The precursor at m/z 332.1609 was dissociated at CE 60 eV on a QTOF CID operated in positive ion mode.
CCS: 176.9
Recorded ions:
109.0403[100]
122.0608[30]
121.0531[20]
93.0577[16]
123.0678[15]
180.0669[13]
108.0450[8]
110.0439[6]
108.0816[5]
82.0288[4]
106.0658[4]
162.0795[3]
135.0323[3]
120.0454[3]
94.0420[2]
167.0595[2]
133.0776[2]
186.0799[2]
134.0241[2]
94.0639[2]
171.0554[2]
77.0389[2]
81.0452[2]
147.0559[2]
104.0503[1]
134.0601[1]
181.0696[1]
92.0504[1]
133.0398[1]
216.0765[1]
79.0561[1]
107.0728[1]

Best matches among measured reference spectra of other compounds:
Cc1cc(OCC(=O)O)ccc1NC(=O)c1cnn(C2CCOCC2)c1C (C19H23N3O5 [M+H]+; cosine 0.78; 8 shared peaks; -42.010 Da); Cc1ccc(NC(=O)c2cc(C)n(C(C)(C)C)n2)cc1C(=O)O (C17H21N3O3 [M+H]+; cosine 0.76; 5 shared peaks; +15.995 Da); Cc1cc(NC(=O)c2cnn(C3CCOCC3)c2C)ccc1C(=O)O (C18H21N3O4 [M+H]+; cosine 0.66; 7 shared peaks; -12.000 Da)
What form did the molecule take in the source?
[M+H]+
Candidate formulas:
C17H21N3O4 (+1.3 ppm), C17H21F4NO (-7.0 ppm), C13H17N9O2 (+9.4 ppm); 44 CHNOPSFCl formulas within 10 ppm
Based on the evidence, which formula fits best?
C17H21N3O4
Formula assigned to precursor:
C17H22N3O4+
What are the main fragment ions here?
180.0669 C9H10NO3+; 122.0608 C7H8NO+; 121.0531 C7H7NO+; 109.0403 C5H5N2O+; 93.0577 C6H7N+
Substructure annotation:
carboxylic acid, amide, benzene ring, pyrazole
Can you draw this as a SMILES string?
Cc1nn(C(C)C)cc1C(=O)N(C)c1ccc(OCC(=O)O)cc1
What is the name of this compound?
2-{4-[N-methyl-3-methyl-1-(propan-2-yl)-1H-pyrazole-4-amido]phenoxy}acetic acid
